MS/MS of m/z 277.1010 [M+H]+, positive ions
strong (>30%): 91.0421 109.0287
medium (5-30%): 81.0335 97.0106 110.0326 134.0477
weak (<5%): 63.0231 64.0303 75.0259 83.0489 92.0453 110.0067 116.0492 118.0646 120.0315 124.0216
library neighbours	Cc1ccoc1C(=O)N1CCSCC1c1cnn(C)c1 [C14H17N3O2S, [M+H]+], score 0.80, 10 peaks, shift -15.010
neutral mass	276.0932
candidate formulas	C8H15F3N2O5 (+1.5 ppm), C14H16N2O2S (+1.7 ppm), C12H18FO4P (+3.8 ppm); 36 CHNOPSFCl formulas within 10 ppm
formula	C14H16N2O2S
precursor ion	C14H17N2O2S+
fragments	134.0477 C7H6N2O+, 109.0287 C6H5O2+, 91.0421 C6H5N+
smiles	CCSCc1ccnc(NC(=O)c2occc2C)c1
instrument	Bruker timsTOF Pro 2
collision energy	60 eV
ccs	165.9
